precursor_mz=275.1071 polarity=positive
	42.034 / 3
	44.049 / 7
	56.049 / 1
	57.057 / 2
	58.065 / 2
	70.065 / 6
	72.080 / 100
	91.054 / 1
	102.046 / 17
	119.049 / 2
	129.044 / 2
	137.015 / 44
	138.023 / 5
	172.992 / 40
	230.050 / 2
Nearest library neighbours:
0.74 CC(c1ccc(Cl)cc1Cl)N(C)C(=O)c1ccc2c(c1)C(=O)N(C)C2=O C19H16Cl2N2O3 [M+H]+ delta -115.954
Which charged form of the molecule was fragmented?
[M+H]+
Identify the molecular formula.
C13H20Cl2N2
What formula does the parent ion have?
C13H21Cl2N2+
Fragmentation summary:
172.992 C8H7Cl2+, 137.015 C8H6Cl+, 102.046 C8H6+, 72.080 C4H10N+, 44.049 C2H6N+
Class-specific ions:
58.065 = dimethyliminium
What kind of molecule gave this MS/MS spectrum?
Benzenoids > Benzene and substituted derivatives > Phenethylamines
SMILES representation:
CN(C)CCN(C)CCc1ccc(Cl)c(Cl)c1
Which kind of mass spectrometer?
Orbitrap ID-X
Which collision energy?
60% (normalized)
